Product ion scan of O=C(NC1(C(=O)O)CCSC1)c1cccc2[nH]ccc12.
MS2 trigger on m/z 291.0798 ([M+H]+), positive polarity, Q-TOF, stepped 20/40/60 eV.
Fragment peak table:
144.046: 100 (C9H6NO+) / 116.051: 58 (C8H6N+) / 89.039: 9
CCS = 162.7
